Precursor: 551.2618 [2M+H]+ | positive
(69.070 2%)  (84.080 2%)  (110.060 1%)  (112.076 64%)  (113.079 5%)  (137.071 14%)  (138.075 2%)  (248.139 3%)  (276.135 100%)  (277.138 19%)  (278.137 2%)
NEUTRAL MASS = 275.1270
FORMULA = C14H17N3O3
PRECURSOR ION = C28H35N6O6+
FRAGMENTS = 276.135 C14H18N3O3+; 137.071 C7H9N2O+; 112.076 C6H10NO+
DIAGNOSTIC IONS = 84.080 = tetrahydropyridinium (piperidine type)
SMILES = Cc1cc(-c2noc(C3(C)CCC(=O)NC3)n2)c(C)o1
NAME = 5-[3-(2,5-dimethylfuran-3-yl)-1,2,4-oxadiazol-5-yl]-5-methylpiperidin-2-one
INSTRUMENT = Bruker timsTOF Pro 2
COLLISION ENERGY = stepped 20/40/60 eV
CCS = 222.4
